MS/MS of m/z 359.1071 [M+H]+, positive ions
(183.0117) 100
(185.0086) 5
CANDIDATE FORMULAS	C15H17ClF2N4O2 (-2.8 ppm), C18H18N2O4S (+3.1 ppm), C24H13F3 (+8.1 ppm), C18H15FN2O5 (+9.3 ppm); 119 CHNOPSFCl formulas within 10 ppm
FORMULA	C18H18N2O4S
GROUPS	amide, sulfone, nitrile, benzene ring
SMILES	C(#N)CCCOc1cccc(NC(=O)c2ccccc2S(C)(=O)=O)c1
NAME	N-[3-(3-cyanopropoxy)phenyl]-2-methanesulfonylbenzamide
INSTRUMENT	Bruker timsTOF Pro 2
COLLISION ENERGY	20 eV
CCS	177.8
